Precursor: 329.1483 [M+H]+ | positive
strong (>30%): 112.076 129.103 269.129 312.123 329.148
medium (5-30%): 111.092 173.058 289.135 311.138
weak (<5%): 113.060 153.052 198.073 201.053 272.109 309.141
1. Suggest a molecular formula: C16H19F3N2O2
2. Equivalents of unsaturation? 7
3. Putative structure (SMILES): CC1NC(=O)CCC1NC(=O)CCc1ccccc1C(F)(F)F
4. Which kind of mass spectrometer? Bruker timsTOF Pro 2
5. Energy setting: 20 eV
6. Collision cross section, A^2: 168.5
